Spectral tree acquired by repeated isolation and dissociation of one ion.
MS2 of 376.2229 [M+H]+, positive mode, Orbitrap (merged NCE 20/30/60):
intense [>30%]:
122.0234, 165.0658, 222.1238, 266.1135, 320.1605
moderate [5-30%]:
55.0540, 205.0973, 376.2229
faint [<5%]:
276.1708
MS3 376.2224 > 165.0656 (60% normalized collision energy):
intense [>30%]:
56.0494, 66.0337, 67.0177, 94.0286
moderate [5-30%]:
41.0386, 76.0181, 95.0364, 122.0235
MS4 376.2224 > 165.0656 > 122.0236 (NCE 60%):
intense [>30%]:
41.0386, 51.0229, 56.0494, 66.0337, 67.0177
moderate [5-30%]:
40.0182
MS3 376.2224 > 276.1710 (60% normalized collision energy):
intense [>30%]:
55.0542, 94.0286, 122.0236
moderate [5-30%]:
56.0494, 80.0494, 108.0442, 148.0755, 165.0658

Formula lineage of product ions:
C20H30N3O4+ -(C12H21NO2)-> C8H9N2O2+ -(C2H5N)-> C6H4NO2+
C20H30N3O4+ -(C5H8O2)-> C15H22N3O2+
Q: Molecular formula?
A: C20H29N3O4
Q: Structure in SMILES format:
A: CC(C)(C)OC(=O)N1CCN(C(=O)c2ccnc(OCC3CC3)c2)C(C)C1
